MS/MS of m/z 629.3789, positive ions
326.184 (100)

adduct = [2M+Na]+
formula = C17H25N3O2
precursor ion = C34H50N6NaO4+
instrument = Bruker timsTOF Pro 2
collision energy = 20 eV
ccs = 243.0
